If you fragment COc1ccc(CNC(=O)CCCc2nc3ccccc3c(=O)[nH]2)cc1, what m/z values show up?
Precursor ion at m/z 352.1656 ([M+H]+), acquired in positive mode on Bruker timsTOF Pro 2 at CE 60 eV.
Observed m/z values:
(77.039 163)[C6H5+] (78.047 108)[C6H6+] (91.055 150)[C7H7+] (106.042 29) (121.065 1000)[C8H9O+] (187.087 126)[C11H11N2O+]
CCS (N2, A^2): 189.4
